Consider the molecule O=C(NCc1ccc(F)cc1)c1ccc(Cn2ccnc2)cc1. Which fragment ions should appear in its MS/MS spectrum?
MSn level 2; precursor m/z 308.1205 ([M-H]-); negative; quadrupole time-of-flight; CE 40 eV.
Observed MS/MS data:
s, > 30 %:
67.0306 [C3H3N2-]; 157.0766 [C10H9N2-]
m, 5–30 %:
156.0688 [C10H8N2-]; 156.0724; 95.0314 [C6H4F-]; 150.0348
w, ≤ 5 %:
122.0391
Ion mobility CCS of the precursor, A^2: 181.9
